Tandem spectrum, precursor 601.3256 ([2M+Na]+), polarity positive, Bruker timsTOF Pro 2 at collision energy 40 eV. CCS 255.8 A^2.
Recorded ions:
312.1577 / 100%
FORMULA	C17H23NO3
FRAGMENTS	312.1577 C17H23NNaO3+
